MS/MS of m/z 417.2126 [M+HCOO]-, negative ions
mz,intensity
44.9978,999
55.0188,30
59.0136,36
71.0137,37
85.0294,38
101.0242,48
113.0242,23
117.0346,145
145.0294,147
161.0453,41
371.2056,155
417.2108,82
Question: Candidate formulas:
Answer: C13H25FN10O2 (-0.5 ppm), C19H32O7 (-1.1 ppm), C10H26F2N10O3 (-3.6 ppm), C11H30FN8O3P (-5.0 ppm); 28 CHNOPSFCl formulas within 5 ppm
Question: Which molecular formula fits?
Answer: C19H32O7
Question: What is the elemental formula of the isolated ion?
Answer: C20H33O9-
Question: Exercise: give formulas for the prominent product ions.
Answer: 371.2056 C19H31O7-; 101.0242 C4H5O3-; 44.9978 CHO2-
Question: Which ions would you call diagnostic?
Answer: 113.0242 = hexuronic-acid or hexose ring fragment; 59.0136 = acetate or sugar cross-ring ion
Question: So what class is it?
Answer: Fatty Acyls / Fatty acyl glycosides
Question: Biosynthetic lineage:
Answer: Terpenoids; Apocarotenoids; Apocarotenoids(ε-)
Question: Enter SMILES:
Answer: CC1=CC(=O)CC(C)(C)C1CCC(C)OC1OC(CO)C(O)C(O)C1O
Question: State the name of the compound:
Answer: 3,5,5-Trimethyl-4-[3-(beta-D-glucopyranosyloxy)butyl]-2-cyclohexene-1-one
Question: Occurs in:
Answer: Epimedium sagittatum, Epimedium grandiflorum
Question: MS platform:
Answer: Orbitrap ID-X, MSn scans merged into one pseudo-MS2
Question: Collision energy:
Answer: merged NCE 20/30/40/60
